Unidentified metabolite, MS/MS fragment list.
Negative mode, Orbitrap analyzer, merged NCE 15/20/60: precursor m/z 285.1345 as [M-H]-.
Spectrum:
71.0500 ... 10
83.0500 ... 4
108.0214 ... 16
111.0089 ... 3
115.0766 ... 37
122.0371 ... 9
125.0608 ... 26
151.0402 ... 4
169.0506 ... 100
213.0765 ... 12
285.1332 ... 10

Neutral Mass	286.1416
Precursor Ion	C14H21O6-
Fragments	169.0506 C8H9O4-; 125.0608 C7H9O2-; 115.0766 C6H11O2-
Formula	C14H22O6
Rdbe	4
Class	Fatty alcohols
Groups	ester; lactone; ketone; alcohol; methoxy
Smiles	CCC(C)(C(=O)CC1C(=O)OC(C)(O)C1C)C(=O)OC
Name	methyl 2-ethyl-4-[(3R,4R,5S)-5-hydroxy-4,5-dimethyl-2-oxooxolan-3-yl]-2-methyl-3-oxobutanoate
Main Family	Pleosporaceae
